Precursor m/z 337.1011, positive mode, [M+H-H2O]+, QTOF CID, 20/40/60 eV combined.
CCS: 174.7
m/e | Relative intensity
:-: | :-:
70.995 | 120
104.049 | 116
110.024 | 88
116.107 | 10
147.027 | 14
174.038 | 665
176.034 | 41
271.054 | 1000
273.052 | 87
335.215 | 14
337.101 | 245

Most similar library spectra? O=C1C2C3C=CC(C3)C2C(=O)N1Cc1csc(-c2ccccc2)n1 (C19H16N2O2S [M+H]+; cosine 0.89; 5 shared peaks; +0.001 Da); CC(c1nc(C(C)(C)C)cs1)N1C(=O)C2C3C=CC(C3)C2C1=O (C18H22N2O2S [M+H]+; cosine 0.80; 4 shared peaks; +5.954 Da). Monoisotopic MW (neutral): 354.1038. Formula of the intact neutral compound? C19H18N2O3S. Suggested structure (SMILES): O=C(O)C1C2C=CC(C2)C1C(=O)NCc1csc(-c2ccccc2)n1.
